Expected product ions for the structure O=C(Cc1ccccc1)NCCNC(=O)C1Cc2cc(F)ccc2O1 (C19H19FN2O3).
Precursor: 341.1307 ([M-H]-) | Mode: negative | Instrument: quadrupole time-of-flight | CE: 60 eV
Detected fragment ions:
(137.041, 100) C8H6FO-
(135.025, 19) C8H4FO-
(111.025, 7) C6H4FO-
(162.036, 6) C9H5FNO-
(117.038, 3)
(89.039, 3) C7H5-
